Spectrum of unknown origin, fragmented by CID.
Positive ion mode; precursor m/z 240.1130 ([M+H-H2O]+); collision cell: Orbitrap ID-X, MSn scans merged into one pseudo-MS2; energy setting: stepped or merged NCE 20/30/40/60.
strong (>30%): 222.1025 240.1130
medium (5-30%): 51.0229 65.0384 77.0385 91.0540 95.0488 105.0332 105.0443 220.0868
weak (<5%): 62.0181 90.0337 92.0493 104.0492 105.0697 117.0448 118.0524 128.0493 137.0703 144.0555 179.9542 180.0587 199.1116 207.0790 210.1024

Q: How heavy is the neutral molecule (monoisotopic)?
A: 257.1164
Q: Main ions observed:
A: 222.1025 C14H12N3+; 105.0443 C6H5N2+; 105.0332 C7H5O+; 77.0385 C6H5+; 51.0229 C4H3+
Q: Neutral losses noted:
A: H2O (water) to 222.1025
Q: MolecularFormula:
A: C14H15N3O2
Q: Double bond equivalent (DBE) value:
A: 9
Q: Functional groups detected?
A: amide; benzene ring; pyrazole
Q: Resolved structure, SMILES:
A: O=C(Nc1cc(C2CCCO2)n[nH]1)c1ccccc1
